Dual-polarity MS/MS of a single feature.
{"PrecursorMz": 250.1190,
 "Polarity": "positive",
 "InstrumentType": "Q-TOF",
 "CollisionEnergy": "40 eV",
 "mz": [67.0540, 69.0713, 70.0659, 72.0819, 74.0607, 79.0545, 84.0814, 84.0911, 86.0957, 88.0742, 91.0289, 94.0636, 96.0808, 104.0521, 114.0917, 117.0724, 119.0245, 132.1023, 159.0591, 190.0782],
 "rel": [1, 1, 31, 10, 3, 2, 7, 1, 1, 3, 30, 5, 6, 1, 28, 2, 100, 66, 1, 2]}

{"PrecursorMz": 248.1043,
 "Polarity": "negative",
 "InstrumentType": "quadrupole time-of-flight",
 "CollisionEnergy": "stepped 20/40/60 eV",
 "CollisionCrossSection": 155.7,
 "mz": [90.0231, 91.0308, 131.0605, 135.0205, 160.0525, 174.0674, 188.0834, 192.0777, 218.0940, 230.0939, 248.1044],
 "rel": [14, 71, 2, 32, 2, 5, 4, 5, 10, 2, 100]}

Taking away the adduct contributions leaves 249.1117 from 250.1190 as [M+H]+; 249.1116 from 248.1043 as [M-H]-.
formula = C12H15N3O3
fragments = from the [M+H]+ precursor, 132.1023 C6H14NO2+; 119.0245 C6H3N2O+; 114.0917 C6H12NO+; 91.0289 C5H3N2+; 70.0659 C4H8N+
smiles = CC1CN(C(=O)c2cc(C#N)c[nH]2)CC(CO)O1
name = 5-[2-(hydroxymethyl)-6-methylmorpholine-4-carbonyl]-1H-pyrrole-3-carbonitrile
